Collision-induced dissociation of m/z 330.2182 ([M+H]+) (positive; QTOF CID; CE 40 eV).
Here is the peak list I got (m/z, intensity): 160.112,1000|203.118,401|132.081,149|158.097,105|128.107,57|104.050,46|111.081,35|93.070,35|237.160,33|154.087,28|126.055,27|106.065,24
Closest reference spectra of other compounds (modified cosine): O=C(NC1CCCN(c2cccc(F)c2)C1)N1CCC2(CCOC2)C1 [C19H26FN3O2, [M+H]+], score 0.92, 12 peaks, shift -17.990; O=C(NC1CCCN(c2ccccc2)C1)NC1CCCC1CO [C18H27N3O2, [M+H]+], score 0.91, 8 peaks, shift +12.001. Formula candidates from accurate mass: C12H27N9S (-0.3 ppm), C19H27N3O2 (+1.8 ppm), C9H28FN9OS (-3.7 ppm), C12H24FN9O (+6.5 ppm), C15H23N9 (+10.0 ppm); 20 CHNOPSFCl formulas within 10 ppm. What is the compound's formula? C19H27N3O2. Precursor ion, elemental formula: C19H28N3O2+. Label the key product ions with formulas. 203.118 C12H15N2O+, 160.112 C11H14N+, 158.097 C11H12N+, 132.081 C9H10N+, 128.107 C7H14NO+, 111.081 C7H11O+, 104.050 C7H6N+, 93.070 C7H9+. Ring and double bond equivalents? 8. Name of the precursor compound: N-(1-phenylpiperidin-3-yl)-2-oxa-7-azaspiro[4.4]nonane-7-carboxamide. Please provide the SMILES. O=C(NC1CCCN(c2ccccc2)C1)N1CCC2(CCOC2)C1.
